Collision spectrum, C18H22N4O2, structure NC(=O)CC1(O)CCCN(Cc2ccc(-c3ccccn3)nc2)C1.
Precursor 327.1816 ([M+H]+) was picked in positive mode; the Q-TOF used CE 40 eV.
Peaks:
141.058;3 C10H7N+
142.065;10 C10H8N+
144.081;6 C10H10N+
157.076;7 C10H9N2+
169.077;100 C11H9N2+
171.092;77 C11H11N2+
CCS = 174.4
